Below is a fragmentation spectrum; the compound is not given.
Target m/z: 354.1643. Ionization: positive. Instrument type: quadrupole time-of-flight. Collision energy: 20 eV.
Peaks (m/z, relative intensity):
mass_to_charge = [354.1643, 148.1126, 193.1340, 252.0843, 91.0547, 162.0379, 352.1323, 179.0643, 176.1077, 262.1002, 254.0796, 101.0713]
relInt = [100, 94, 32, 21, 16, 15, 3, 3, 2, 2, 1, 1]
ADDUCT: [M+H]+
FORMULA: C20H23N3OS
SMILES: c12ccccc1nc(CCNC(=O)CN(CC)Cc1ccccc1)s2
